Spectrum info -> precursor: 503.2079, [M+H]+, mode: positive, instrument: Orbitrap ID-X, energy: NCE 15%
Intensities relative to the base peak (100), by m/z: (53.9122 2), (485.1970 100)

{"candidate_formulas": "C31H26N4O3 (+0.3 ppm), C14H29F6N8O3P (+0.4 ppm), C15H34F3N4O9P (-1.8 ppm), C18H36ClF5N4S2 (+3.2 ppm); 167 CHNOPSFCl formulas within 5 ppm", "formula": "C31H26N4O3", "groups": "amide; alcohol; benzene ring; indole; pyrimidine", "smiles": "Cc1c(-c2ccc(C(N)=O)c3[nH]c4cc(C(C)(C)O)ccc4c23)cccc1-n1cnc2ccccc2c1=O"}
